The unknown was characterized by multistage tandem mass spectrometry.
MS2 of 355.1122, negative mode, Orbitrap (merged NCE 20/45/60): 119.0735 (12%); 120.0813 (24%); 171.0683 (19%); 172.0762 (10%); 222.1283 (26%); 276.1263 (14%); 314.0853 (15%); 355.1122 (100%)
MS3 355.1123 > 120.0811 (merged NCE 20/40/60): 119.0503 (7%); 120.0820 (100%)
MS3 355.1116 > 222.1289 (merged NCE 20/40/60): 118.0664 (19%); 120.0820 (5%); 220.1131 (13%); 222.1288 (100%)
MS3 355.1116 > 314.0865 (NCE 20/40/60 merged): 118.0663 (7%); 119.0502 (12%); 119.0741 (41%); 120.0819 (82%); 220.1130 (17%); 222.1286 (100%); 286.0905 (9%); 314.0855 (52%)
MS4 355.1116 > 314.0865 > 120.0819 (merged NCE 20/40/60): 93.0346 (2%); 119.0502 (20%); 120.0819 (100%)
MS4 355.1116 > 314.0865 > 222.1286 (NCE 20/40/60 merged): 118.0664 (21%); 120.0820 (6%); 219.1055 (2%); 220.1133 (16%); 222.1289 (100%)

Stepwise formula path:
C19H19N2O3S- -(C11H9NO3S)-> C8H10N-
C19H19N2O3S- -(C2H3N)-> C17H16NO3S- -(C9H6O3S)-> C8H10N-
What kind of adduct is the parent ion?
[M-H]-
Empirical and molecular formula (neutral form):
C19H20N2O3S
Candidate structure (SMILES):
c1cc(S(=O)(=O)Nc2cc(C)cc(C)c2)ccc1-c1c(C)noc1C
Title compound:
4-(3,5-DIMETHYL-1,2-OXAZOL-4-YL)-N-(3,5-DIMETHYLPHENYL)BENZENE-1-SULFONAMIDE
